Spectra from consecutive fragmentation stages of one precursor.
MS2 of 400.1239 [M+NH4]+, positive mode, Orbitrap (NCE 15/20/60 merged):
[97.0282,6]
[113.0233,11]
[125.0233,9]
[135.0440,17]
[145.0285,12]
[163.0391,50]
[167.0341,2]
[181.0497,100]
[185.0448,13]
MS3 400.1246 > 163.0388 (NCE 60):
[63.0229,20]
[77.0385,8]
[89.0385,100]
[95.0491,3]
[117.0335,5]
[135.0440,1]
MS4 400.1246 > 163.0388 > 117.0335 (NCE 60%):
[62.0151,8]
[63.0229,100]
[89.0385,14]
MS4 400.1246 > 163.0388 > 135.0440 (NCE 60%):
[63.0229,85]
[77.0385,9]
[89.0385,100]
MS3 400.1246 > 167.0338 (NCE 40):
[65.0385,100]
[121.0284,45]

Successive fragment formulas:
C17H22NO10+ -(C8H15NO7)-> C9H7O3+ -(CH2O2)-> C8H5O+
C17H22NO10+ -(C8H15NO7)-> C9H7O3+ -(CO)-> C8H7O2+
C17H22NO10+ -(C9H15NO6)-> C8H7O4+
formula: C17H18O10
class: Phenylpropanoids and polyketides > Cinnamic acids and derivatives > Hydroxycinnamic acids and derivatives
smiles: O=C(C=Cc1ccc(O)c(O)c1)OC1C(O)C=C(C(=O)O)OC1C(O)CO
